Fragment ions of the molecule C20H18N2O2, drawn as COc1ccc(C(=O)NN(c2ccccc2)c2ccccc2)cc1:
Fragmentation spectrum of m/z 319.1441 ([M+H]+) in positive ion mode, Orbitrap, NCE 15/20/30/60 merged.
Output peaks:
168.0807 100
167.0729 52
135.0438 6
169.0884 3
